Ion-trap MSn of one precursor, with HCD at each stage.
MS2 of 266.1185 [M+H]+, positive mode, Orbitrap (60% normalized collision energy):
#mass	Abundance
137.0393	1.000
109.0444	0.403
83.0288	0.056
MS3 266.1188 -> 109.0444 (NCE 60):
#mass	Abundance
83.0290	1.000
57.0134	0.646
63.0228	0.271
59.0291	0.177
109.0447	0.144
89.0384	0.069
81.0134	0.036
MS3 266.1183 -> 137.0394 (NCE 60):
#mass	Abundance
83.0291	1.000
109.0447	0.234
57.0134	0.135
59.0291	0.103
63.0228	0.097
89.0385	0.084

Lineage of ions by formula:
C14H17FNO3+ -(C7H11NO3)-> C7H6F+
C14H17FNO3+ -(C6H11NO2)-> C8H6FO+
What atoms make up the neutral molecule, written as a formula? C14H16FNO3
Structure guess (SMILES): Cc1ccc(C(=O)N2CCC(C)(C(=O)O)C2)c(F)c1
Name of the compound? 1-(2-fluoro-4-methylbenzoyl)-3-methylpyrrolidine-3-carboxylic acid
